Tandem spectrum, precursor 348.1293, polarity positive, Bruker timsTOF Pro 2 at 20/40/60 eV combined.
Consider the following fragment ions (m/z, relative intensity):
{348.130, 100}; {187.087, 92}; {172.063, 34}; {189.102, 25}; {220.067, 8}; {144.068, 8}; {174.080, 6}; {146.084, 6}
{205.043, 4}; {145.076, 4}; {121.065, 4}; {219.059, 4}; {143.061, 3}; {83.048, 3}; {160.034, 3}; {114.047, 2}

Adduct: [M+H]+
Formula: C16H18FN5OS
Smiles: COc1ccc(-n2ccnc2SCc2ncnn2CCF)c(C)c1
